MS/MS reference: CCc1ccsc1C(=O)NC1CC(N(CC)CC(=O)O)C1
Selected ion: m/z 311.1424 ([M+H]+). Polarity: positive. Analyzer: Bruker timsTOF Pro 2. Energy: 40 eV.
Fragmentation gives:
77.039 (2) (C6H5+) | 82.065 (2) (C5H8N+)
97.011 (4) (C5H5S+) | 111.027 (10) (C6H7S+)
139.022 (100) (C7H7OS+) | 156.103 (5) (C8H14NO2+)
